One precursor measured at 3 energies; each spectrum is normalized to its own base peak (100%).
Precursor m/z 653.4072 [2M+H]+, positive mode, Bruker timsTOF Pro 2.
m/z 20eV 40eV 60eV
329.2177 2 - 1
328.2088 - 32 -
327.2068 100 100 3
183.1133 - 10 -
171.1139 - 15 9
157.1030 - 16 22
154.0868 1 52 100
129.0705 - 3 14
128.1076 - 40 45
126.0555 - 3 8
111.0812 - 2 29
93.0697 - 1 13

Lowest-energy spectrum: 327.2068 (C20H27N2O2+) on top. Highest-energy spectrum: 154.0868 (C8H12NO2+) on top.
Can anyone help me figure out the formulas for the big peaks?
327.2068 C20H27N2O2+, 171.1139 C8H15N2O2+, 157.1030 C12H13+, 154.0868 C8H12NO2+, 129.0705 C10H9+, 128.1076 C7H14NO+, 111.0812 C7H11O+, 93.0697 C7H9+
From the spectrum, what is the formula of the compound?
C20H26N2O2
Elucidated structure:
O=C(NCC1CC12CCc1ccccc12)N1CCC2(CCOC2)C1
Molecule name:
N-({2',3'-dihydrospiro[cyclopropane-1,1'-inden]-3-yl}methyl)-2-oxa-7-azaspiro[4.4]nonane-7-carboxamide
